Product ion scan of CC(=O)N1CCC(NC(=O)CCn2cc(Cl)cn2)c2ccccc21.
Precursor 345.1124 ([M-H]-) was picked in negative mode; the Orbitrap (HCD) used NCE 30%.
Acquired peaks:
Mz <- c(100.991, 172.029, 303.103)
intensity <- c(57, 100, 8)
